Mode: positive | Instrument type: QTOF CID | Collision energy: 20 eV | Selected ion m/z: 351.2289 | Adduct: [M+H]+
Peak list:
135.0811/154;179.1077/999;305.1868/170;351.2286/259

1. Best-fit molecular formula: C19H30N2O4
2. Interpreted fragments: 305.1868 C17H25N2O3+; 179.1077 C11H15O2+; 135.0811 C9H11O+
3. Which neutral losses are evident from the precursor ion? C2H6O (ethanol) to 305.1868
4. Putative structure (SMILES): CCOCc1cc(CN2CCCC(O)(CC(=O)NC)C2)ccc1OC
